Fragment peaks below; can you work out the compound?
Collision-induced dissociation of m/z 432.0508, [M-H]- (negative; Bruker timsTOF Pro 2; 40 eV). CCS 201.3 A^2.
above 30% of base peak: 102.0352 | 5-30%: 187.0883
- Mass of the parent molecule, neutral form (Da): 433.0596
- Formula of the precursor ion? C20H16Cl2N3O4-
- Note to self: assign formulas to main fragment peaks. 187.0883 C11H11N2O-
- m/z 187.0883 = C11H11N2O-
- Identify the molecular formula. C20H17Cl2N3O4
- Annotation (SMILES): C(=O)(OCC(=O)Nc1c(Cl)cccc1Cl)c1nn(CCC)c(=O)c2ccccc12
